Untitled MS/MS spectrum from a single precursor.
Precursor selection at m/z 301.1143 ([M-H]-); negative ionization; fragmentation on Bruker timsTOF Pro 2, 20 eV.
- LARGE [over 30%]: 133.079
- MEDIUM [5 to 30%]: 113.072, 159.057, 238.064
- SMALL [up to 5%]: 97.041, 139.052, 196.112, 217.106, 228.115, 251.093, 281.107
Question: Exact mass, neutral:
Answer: 302.1213
Question: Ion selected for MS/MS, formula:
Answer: C12H18FN4O2S-
Question: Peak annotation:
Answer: 238.064 C10H12N3O2S-; 139.052 C6H7N2O2-; 133.079 C5H10FN2O-; 113.072 C5H9N2O-
Question: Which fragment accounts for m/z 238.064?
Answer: C10H12N3O2S-
Question: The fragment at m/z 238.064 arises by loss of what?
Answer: C2H6FN
Question: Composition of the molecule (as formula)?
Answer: C12H19FN4O2S
Question: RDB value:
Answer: 5
Question: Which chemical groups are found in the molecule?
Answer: amide; urea; thiazole
Question: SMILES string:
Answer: C(=O)(NC(C)C(=O)NCCF)NC(CC)c1nccs1
